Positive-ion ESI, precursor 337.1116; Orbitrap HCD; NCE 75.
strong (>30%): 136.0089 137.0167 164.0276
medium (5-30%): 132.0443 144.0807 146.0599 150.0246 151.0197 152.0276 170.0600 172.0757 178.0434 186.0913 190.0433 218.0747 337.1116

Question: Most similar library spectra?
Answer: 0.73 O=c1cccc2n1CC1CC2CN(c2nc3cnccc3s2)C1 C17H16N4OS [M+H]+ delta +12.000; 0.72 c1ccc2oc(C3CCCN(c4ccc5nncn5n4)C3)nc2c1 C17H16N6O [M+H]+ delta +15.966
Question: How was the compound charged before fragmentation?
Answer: [M+H]+
Question: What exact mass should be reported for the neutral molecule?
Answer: 336.1045
Question: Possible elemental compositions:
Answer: C18H16N4OS (-0.5 ppm), C10H20N6O3S2 (+1.5 ppm), C15H14F2N4O3 (+2.8 ppm), C8H22FN4O5PS (+3.2 ppm), C13H11F3N8 (-4.6 ppm); 39 CHNOPSFCl formulas within 5 ppm
Question: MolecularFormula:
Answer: C18H16N4OS
Question: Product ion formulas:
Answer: 218.0747 C11H12N3S+; 190.0433 C9H8N3S+; 186.0913 C12H12NO+; 172.0757 C11H10NO+; 164.0276 C7H6N3S+; 146.0599 C9H8NO+; 137.0167 C6H5N2S+; 136.0089 C6H4N2S+
Question: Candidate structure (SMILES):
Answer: n1c(C2CCCN(c3nc4cnccc4s3)C2)oc2ccccc12
